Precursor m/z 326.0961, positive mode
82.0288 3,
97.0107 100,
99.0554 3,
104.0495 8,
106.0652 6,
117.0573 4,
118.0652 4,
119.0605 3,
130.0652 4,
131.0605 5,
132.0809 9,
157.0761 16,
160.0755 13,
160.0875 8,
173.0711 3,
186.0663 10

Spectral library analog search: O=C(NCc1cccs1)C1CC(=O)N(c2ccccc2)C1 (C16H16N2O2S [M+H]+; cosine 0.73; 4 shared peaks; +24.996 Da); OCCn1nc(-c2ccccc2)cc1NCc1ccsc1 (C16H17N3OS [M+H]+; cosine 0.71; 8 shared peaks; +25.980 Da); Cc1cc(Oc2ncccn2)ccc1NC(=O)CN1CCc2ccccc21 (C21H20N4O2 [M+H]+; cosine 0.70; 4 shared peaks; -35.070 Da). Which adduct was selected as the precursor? [M+H]+. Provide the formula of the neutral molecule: C17H15N3O2S. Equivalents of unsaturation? 12. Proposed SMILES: O=C1CC(c2noc(Cc3cccs3)n2)CN1c1ccccc1. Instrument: Orbitrap ID-X. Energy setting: NCE 60%.
